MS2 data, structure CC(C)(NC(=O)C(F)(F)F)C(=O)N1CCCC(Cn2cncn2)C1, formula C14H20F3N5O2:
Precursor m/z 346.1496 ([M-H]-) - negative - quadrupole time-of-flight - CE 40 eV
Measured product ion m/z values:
68.0255	14	C2H2N3-
68.9957	100	CF3-
138.1024	10	C7H12N3-
151.0635	3
179.0577	4
261.1233	4	C12H16F3N2O-
276.1464	9	C13H18N5O2-
346.1513	2	C14H19F3N5O2-
